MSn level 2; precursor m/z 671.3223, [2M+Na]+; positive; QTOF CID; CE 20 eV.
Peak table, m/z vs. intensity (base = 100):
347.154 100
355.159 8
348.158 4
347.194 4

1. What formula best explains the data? C14H23F3N2O3
2. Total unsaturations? 3
